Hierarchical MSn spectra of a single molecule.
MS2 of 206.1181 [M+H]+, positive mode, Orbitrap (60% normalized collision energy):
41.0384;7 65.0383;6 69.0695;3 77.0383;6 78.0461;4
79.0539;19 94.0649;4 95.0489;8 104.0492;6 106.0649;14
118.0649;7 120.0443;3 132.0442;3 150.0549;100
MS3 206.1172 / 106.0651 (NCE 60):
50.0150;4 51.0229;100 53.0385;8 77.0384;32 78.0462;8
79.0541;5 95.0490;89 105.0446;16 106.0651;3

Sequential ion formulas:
C12H16NO2+, minus C5H8O2 gives C7H8N+
Q: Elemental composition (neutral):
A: C12H15NO2
Q: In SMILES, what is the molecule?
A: c1cc(N2CCCCC2)ccc1C(=O)O
